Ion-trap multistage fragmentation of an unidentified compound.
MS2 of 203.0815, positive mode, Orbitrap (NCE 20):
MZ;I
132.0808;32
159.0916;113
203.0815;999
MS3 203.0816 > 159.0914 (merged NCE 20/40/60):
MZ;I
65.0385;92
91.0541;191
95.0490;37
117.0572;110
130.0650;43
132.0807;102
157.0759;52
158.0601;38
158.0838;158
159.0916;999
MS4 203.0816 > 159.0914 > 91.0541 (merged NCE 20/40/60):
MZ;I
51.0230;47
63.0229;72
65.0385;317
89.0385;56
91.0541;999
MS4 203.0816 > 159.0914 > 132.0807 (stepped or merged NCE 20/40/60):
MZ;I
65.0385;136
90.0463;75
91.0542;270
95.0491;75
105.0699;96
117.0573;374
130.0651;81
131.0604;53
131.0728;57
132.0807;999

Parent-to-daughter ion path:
C11H11N2O2+ -(CO2)-> C10H11N2+ -(C3H4N2)-> C7H7+
C11H11N2O2+ -(CO2)-> C10H11N2+ -(CHN)-> C9H10N+
- Which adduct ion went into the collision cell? [M+H]+
- Which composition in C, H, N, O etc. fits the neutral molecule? C11H10N2O2
- Report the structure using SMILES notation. Cc1cc(C(=O)O)ccc1-n1cccn1
